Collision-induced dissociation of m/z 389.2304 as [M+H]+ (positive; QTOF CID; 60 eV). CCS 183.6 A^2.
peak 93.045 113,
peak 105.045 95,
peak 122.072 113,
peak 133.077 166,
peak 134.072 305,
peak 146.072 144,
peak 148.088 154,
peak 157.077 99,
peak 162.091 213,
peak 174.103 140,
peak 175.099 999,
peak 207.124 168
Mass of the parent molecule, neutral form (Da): 388.2223
Which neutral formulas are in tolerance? C11H30ClFN10O2 (+1.4 ppm), C19H28N6O3 (+2.2 ppm), C14H34F2N6S2 (-6.0 ppm), C13H33ClN6O5 (+7.8 ppm); 61 CHNOPSFCl formulas within 10 ppm
Formula: C19H28N6O3
Molecular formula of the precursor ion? C19H29N6O3+
Fragment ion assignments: 207.124 C10H15N4O+; 175.099 C9H11N4+; 174.103 C10H12N3+; 148.088 C8H10N3+; 146.072 C8H8N3+; 134.072 C7H8N3+; 133.077 C8H9N2+; 122.072 C6H8N3+
What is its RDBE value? 9
Give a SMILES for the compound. N(C)(C)C(=O)c1nc(C)c(C)c(N2CCC(NCc3cc(COC)on3)C2)n1
